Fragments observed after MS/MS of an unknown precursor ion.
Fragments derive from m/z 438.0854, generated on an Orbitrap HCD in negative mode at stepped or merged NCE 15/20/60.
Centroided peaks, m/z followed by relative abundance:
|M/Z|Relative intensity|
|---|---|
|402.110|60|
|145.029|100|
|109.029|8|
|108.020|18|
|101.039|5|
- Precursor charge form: [M+Cl]-
- Which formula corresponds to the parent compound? C22H17N3O5
- Functional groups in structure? amide; benzene ring; pyrazole
- Connectivity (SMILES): O=C(Nc1cnn(CC2COc3ccccc3O2)c1)c1cc(=O)c2ccccc2o1
